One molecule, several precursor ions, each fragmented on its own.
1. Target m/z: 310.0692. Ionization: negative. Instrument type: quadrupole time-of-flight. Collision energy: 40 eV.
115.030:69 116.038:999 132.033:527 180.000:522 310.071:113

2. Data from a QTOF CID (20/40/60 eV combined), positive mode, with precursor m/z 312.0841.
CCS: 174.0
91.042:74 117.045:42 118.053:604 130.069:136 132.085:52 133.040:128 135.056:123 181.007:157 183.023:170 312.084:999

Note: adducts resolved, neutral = 311.0765 from 310.0692 as [M-H]-, 311.0768 from 312.0841 as [M+H]+.
- Elemental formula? C13H17N3O2S2
- Propose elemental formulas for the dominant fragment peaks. from the [M-H]- precursor, 180.000 C7H4N2O2S-; 116.038 C7H4N2-; 115.030 C7H3N2-
- SMILES: CC1SCCN(S(=O)(=O)c2c[nH]c3ncccc23)C1C
